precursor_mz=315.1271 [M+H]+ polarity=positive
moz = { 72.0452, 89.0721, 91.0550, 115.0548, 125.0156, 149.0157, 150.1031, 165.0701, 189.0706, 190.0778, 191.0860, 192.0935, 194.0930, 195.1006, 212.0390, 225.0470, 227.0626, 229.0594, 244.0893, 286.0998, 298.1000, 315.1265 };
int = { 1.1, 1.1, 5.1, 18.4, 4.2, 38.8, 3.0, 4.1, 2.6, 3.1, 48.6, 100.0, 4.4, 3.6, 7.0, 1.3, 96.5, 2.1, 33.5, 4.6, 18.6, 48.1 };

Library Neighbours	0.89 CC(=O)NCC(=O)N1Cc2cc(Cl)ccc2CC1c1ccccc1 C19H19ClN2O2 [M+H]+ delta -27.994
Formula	C18H19ClN2O
Precursor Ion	C18H20ClN2O+
Diagnostic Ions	125.0156 = chlorobenzyl; 91.0550 = benzyl/tropylium
Rdbe	10
Groups	amide; primary amine; benzene ring; aryl chloride
Smiles	NCCC(=O)N1Cc2cc(Cl)ccc2CC1c1ccccc1
Name	3-amino-1-(7-chloro-3-phenyl-1,2,3,4-tetrahydroisoquinolin-2-yl)propan-1-one
Instrument	Bruker timsTOF Pro 2
Collision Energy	stepped 20/40/60 eV
Ccs	178.9
